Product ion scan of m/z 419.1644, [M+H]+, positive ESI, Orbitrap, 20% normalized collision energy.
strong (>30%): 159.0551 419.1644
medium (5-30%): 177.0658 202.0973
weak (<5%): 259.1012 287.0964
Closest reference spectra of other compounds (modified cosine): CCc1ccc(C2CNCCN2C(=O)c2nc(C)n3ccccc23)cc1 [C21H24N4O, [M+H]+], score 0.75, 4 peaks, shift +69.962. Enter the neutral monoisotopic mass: 418.1576. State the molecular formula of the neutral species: C22H22N6OS. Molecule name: 1-METHYL-3-{4-[5-(4-METHYL-1,3-THIAZOL-2-YL)PYRIDIN-2-YL]PIPERAZINE-1-CARBONYL}-1H-INDAZOLE. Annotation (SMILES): C1CN(c2ccc(-c3nc(C)cs3)cn2)CCN1C(=O)c1nn(C)c2ccccc12.
